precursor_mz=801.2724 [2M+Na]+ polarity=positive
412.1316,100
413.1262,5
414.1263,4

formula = C19H23N3O4S
rdbe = 10
groups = amide, aniline nitrogen, sulfonamide, benzene ring
smiles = c12c3cccc1cccc2S(=O)(=O)N3CC(=O)N(C)CC(=O)NC(C)(C)C
instrument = Bruker timsTOF Pro 2
collision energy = 60 eV
ccs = 271.8
